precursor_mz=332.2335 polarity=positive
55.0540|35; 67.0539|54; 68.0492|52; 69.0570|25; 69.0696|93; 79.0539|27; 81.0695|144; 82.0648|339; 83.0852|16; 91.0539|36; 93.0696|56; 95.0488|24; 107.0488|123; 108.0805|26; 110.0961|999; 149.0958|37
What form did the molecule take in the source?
[M+H]+
Candidate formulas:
C19H29N3O2 (+0.7 ppm), C14H30ClN7 (+3.3 ppm), C14H29F4N3O (+4.7 ppm); 8 CHNOPSFCl formulas within 5 ppm
Formula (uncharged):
C19H29N3O2
Product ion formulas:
110.0961 C7H12N+; 107.0488 C7H7O+; 82.0648 C5H8N+; 81.0695 C6H9+; 69.0696 C5H9+
Which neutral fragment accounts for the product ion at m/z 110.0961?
C12H18N2O2
Class-specific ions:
91.0539 = benzyl/tropylium
Elucidated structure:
CC(C)Oc1cccc(CNC(=O)CNC2CCNC23CCC3)c1
Instrument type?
Orbitrap ID-X
Which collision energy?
NCE 60%
